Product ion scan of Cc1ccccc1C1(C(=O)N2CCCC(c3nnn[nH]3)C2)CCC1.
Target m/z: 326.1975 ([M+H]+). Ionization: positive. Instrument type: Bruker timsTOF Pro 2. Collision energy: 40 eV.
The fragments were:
- 91.055 = 7 "C7H7+"
- 105.071 = 10 "C8H9+"
- 115.055 = 13 "C9H7+"
- 117.071 = 100 "C9H9+"
- 129.070 = 2 "C10H9+"
- 130.078 = 7 "C10H10+"
- 143.086 = 3 "C11H11+"
- 145.102 = 69 "C11H13+"
- 154.109 = 3 "C6H12N5+"
CCS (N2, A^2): 173.7
